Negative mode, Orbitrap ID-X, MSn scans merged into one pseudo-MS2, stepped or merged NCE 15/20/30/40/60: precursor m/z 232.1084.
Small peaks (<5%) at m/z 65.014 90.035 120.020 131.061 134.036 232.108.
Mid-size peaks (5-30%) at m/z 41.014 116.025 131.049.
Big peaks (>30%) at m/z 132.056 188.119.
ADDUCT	[M-H]-
FORMULA	C12H15N3O2
SMILES	CCC(C)n1ncc2c(C(=O)O)cc(C)nc21
